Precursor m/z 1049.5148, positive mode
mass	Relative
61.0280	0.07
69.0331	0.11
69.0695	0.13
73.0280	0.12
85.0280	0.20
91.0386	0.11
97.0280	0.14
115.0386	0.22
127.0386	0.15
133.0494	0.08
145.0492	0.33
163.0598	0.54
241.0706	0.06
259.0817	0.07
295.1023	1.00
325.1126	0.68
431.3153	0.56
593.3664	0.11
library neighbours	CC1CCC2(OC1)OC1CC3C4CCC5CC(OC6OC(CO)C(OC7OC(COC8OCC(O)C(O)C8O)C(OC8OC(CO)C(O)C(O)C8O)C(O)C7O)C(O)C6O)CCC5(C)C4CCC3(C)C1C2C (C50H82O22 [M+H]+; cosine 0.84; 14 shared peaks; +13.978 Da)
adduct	[M+H]+
formula	C50H80O23
fragments	431.3153 C27H43O4+; 325.1126 C12H21O10+; 163.0598 C6H11O5+; 145.0492 C6H9O4+; 115.0386 C5H7O3+
class	Lipids and lipid-like molecules / Steroids and steroid derivatives
smiles	CC1CCC2(OC1)OC1CC3C4CCC5CC(OC6OC(CO)C(OC7OC(CO)C(O)C(OC8OCC(O)C(O)C8O)C7OC7OC(CO)C(O)C(O)C7O)C(O)C6O)CCC5(C)C4CC(=O)C3(C)C1C2C
name	Terrestrosin D
main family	Zygophyllaceae
instrument	Orbitrap ID-X
collision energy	stepped or merged NCE 15/20/60
